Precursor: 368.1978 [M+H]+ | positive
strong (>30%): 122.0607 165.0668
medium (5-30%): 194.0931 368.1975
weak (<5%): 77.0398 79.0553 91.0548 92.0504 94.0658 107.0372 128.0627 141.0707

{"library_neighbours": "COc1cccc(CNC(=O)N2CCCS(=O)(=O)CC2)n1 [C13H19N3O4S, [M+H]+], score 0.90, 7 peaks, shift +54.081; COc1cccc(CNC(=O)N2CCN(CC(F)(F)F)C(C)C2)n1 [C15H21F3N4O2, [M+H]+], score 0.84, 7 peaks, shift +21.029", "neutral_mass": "367.1896", "candidate_formulas": "C11H26FN9O2S (-2.4 ppm), C21H25N3O3 (+2.5 ppm), C19H22FN7 (-4.2 ppm), C13H29N5O5S (+4.3 ppm), C18H27ClFN5 (-9.2 ppm); 47 CHNOPSFCl formulas within 10 ppm", "formula": "C21H25N3O3", "fragments": "194.0931 C9H12N3O2+, 165.0668 C8H9N2O2+, 122.0607 C7H8NO+", "diagnostic_ions": "91.0548 = benzyl/tropylium; 77.0398 = phenyl", "smiles": "COc1cccc(CNC(=O)N2CC3(CCOCC3)C2c2ccccc2)n1", "instrument": "Bruker timsTOF Pro 2", "collision_energy": "stepped 20/40/60 eV", "ccs": "190.6"}
